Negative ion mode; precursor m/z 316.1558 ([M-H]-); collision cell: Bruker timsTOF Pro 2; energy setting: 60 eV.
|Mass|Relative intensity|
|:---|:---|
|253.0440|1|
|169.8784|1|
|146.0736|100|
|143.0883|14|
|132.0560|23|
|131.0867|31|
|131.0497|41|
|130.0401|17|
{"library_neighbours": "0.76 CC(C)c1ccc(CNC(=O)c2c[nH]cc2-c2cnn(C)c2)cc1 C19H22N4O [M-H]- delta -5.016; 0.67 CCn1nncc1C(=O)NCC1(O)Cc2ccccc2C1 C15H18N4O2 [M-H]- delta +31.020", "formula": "C18H23NO4", "fragments": "146.0736 C10H10O-, 143.0883 C11H11-, 132.0560 C9H8O-, 131.0867 C10H11-, 131.0497 C9H7O-", "smiles": "COc1cc(C2(C(=O)N3CCCC(C(=O)O)C3)CC2)ccc1C", "name": "1-[1-(3-methoxy-4-methylphenyl)cyclopropanecarbonyl]piperidine-3-carboxylic acid"}
